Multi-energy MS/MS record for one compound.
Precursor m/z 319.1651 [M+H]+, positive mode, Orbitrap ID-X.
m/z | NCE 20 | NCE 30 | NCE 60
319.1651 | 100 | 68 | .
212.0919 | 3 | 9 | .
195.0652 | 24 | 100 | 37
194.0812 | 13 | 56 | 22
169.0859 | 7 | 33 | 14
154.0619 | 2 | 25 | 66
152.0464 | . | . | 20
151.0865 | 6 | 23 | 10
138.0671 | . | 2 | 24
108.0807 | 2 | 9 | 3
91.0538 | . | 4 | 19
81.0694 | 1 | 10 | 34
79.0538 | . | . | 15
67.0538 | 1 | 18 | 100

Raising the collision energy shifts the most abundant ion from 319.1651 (C17H23N2O4+) to 67.0538 (C5H7+).
1. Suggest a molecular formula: C17H22N2O4
2. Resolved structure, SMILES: COc1cc(C(=O)NN=C2CC3CCC2C3)cc(OC)c1OC
